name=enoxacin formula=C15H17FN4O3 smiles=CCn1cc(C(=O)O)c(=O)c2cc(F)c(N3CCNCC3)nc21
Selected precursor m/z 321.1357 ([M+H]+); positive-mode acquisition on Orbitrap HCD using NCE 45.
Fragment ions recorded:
{44.0493, 0.09}(C2H6N+) {70.0648, 0.14}(C4H8N+) {179.0614, 0.12}(C9H8FN2O+) {180.0564, 0.07} {186.0659, 0.10}(C10H8N3O+) {204.0566, 0.16}(C10H7FN3O+) {205.0643, 0.65} {206.0722, 1.00}(C10H9FN3O+) {229.1082, 0.19}(C12H13N4O+) {232.0514, 0.27}(C11H7FN3O2+) {234.1035, 0.68}(C12H13FN3O+) {250.0618, 0.14}(C11H9FN3O3+) {257.1393, 0.09}(C14H17N4O+) {303.1251, 0.18}(C15H16FN4O2+) {321.1357, 0.56}(C15H18FN4O3+)
